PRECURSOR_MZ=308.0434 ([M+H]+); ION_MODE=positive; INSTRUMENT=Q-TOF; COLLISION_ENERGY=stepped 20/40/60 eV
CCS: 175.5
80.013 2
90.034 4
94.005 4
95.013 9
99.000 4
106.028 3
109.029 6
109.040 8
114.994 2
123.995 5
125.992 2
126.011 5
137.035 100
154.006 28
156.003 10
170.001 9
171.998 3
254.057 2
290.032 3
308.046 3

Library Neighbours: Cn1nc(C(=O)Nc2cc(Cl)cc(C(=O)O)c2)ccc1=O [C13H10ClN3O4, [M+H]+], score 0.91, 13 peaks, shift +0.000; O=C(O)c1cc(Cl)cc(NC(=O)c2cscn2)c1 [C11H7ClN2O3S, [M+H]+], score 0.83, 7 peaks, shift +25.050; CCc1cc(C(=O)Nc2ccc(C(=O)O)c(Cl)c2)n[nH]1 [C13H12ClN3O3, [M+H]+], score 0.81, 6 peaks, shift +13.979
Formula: C13H10ClN3O4
Smiles: Cn1nc(C(=O)Nc2cc(C(=O)O)ccc2Cl)ccc1=O
